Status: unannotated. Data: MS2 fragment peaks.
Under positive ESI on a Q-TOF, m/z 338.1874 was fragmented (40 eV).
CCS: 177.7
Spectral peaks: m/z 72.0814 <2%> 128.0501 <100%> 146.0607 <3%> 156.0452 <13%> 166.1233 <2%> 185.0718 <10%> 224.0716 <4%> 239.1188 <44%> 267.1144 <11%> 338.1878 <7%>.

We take [M+H]+, so the intact neutral weighs 338.1874 - 1.0073 = 337.1801 Da.
We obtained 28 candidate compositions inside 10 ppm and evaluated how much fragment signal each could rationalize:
C13H23N9S +1.2 ppm, 60%
C20H23N3O2 +3.3 ppm, 100%
C13H20FN9O +7.8 ppm, 92%
Scoring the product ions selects C20H23N3O2 (mass error +3.3 ppm, RDBE 11).
Breaking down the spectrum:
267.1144 C16H15N2O2+, loss of pyrrolidine (C4H9N)
239.1188 C15H15N2O+, loss of C5H9NO
224.0716 C14H10NO2+, loss of C6H14N2
185.0718 C11H9N2O+, loss of C9H15NO
156.0452 C10H6NO+, loss of C10H18N2O
128.0501 C9H6N+, loss of C11H18N2O2
Cleaved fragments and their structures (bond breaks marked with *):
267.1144 *C(=O)C1CCN(C(=O)c2nccc3ccccc23)CC1
239.1188 *C1CCN(C(=O)c2nccc3ccccc23)CC1
156.0452 *C(=O)c1nccc2ccccc12
128.0501 *c1nccc2ccccc12
Note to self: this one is O=C(c1nccc2ccccc12)N1CCC(C(=O)N2CCCC2)CC1, C20H23N3O2.
